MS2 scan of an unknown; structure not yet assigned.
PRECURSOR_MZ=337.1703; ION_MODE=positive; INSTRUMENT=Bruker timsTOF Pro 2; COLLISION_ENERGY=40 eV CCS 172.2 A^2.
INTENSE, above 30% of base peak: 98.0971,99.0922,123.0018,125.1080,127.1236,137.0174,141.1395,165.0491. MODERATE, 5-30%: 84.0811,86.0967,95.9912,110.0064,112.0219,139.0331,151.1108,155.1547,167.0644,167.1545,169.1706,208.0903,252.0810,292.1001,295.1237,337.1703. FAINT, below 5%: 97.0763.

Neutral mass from [M+H]+: 337.1703 - 1.0073 = 336.1630 Da.
Within 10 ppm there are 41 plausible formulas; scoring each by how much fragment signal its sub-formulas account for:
C16H24N4O2S +3.1 ppm, 100%
C15H26ClFN2O3 +4.2 ppm, 95%
C11H22F2N8S -7.7 ppm, 96%
Of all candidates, C16H24N4O2S explains the product ions best (+3.1 ppm, RDBE 7).
Explained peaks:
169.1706 C10H21N2+, loss of C6H4N2O2S
165.0491 C8H9N2S+, loss of C8H16N2O2
141.1395 C8H17N2+, loss of C8H8N2O2S
137.0174 C6H5N2S+, loss of C10H20N2O2
127.1236 C7H15N2+, loss of C9H10N2O2S
125.1080 C7H13N2+, loss of C9H12N2O2S
123.0018 C5H3N2S+, loss of C11H22N2O2
99.0922 C5H11N2+, loss of C11H14N2O2S
98.0971 C6H12N+, loss of C10H13N3O2S
Here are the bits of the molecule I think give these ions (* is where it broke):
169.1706 *CCCN1CCN(C(C)C)CC1
141.1395 *CN1CCN(C(C)C)CC1
127.1236 *N1CCN(C(C)C)CC1
125.1080 *N1CCN(C(C)C)CC1
Best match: CC(C)N1CCN(CCCn2c(-c3cccs3)noc2=O)CC1 [C16H24N4O2S]
